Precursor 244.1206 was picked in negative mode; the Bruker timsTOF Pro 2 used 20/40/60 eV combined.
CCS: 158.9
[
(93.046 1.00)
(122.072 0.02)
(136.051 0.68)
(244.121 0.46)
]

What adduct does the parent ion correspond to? [M-H]-. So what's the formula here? C12H15N5O. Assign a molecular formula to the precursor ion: C12H14N5O-. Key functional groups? amide; pyrazole; pyrimidine. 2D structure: Cc1ncncc1C(=O)NCc1cnn(C)c1C. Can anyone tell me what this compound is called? N-[(1,5-dimethyl-1H-pyrazol-4-yl)methyl]-4-methylpyrimidine-5-carboxamide.
